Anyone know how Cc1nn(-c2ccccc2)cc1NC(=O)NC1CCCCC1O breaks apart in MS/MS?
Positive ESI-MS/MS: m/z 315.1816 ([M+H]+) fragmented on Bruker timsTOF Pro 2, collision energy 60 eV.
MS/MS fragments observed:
77.040:60[C6H5+] 79.055:17[C6H7+] 81.046:15[C4H5N2+] 81.072:36[C6H9+] 92.051:17[C6H6N+] 97.041:23[C4H5N2O+] 98.098:22[C6H12N+] 103.055:16 104.051:71[C7H6N+] 106.066:17[C7H8N+] 117.058:32 128.050:48[C9H6N+] 130.066:100 145.077:25[C9H9N2+] 155.061:23[C10H7N2+] 156.068:22[C10H8N2+] 157.077:68[C10H9N2+] 158.084:38[C10H10N2+] 200.083:22[C11H10N3O+]
CCS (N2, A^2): 181.8
